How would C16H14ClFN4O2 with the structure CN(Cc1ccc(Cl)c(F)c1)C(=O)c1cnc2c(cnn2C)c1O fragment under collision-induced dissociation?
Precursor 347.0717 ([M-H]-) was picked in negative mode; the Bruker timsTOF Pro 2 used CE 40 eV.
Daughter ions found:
133.027 = 3, 146.036 = 7, 147.044 = 100, 175.039 = 10, 176.047 = 5, 299.015 = 9, 313.030 = 6, 314.038 = 41, 329.062 = 16, 347.074 = 6
CCS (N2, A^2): 180.8
